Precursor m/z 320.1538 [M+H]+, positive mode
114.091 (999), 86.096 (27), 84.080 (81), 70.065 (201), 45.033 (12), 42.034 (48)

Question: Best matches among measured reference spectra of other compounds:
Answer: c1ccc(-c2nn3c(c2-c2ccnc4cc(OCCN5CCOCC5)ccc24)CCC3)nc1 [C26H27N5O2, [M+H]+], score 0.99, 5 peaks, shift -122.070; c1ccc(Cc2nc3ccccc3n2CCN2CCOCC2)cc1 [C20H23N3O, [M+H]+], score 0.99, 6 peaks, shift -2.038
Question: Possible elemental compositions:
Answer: C15H21N5OS (-0.5 ppm), C11H24ClF2N3O3 (-2.8 ppm), C12H22FN5O2S (-4.1 ppm); 17 CHNOPSFCl formulas within 5 ppm
Question: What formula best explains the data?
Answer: C15H21N5OS
Question: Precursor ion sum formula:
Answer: C15H22N5OS+
Question: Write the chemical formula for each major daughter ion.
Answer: 114.091 C6H12NO+, 84.080 C5H10N+, 70.065 C4H8N+
Question: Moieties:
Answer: tertiary amine, thioether, benzene ring, morpholine
Question: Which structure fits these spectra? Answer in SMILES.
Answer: Cc1ccc(-c2nnc(SCCN3CCOCC3)n2N)cc1
Question: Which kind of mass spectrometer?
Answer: Orbitrap ID-X
Question: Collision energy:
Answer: NCE 60
